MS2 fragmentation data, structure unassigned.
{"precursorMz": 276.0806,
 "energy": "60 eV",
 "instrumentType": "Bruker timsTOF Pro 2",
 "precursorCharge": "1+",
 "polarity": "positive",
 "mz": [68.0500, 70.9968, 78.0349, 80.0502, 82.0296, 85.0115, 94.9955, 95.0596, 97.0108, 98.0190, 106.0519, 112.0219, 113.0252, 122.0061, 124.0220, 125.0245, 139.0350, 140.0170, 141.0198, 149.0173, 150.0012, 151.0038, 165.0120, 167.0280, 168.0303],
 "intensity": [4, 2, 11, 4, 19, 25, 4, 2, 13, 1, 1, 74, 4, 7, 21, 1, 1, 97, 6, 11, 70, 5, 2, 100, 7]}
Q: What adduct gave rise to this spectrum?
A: [M+H]+
Q: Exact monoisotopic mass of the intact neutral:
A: 275.0728
Q: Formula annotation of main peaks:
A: 167.0280 C7H7N2OS+; 150.0012 C7H4NOS+; 82.0296 C4H4NO+
Q: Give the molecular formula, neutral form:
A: C13H13N3O2S
Q: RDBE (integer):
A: 9
Q: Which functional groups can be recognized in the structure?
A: thiophene, pyrimidine
Q: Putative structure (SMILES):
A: CCc1nocc1Cn1cnc2c(C)csc2c1=O
